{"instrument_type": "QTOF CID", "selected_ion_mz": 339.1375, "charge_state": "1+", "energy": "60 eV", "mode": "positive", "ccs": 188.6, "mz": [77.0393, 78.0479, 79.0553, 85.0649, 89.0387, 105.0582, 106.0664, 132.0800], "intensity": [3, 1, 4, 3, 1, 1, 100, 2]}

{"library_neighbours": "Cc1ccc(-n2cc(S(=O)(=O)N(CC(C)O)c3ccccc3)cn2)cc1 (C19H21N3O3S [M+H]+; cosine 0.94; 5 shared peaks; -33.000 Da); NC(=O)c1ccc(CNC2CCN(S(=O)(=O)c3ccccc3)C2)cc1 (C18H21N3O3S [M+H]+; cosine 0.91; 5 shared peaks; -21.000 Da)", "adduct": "[M+H]+", "formula": "C16H22N2O4S", "fragments": "106.0664 C7H8N+; 79.0553 C6H7+; 77.0393 C6H5+", "name": "N-(4-{[(prop-2-en-1-yl)sulfamoyl]methyl}phenyl)oxane-4-carboxamide", "smiles": "C=CCNS(=O)(=O)Cc1ccc(NC(=O)C2CCOCC2)cc1"}
